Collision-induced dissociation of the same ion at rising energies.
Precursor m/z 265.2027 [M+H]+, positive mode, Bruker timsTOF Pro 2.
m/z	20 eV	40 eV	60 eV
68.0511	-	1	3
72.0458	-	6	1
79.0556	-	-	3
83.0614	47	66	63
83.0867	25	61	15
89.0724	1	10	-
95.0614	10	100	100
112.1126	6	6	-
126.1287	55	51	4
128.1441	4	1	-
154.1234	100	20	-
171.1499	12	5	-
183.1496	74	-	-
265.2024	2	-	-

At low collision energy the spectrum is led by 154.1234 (C9H16NO+); at high energy, 95.0614 (C5H7N2+) takes over.
FRAGMENTS: 183.1496 C10H19N2O+, 171.1499 C9H19N2O+, 154.1234 C9H16NO+, 126.1287 C8H16N+, 95.0614 C5H7N2+, 89.0724 C3H9N2O+, 83.0867 C6H11+, 83.0614 C4H7N2+
FORMULA: C14H24N4O
SMILES: C(NC(=O)N(CC)C1CCCCC1)c1c[nH]nc1C
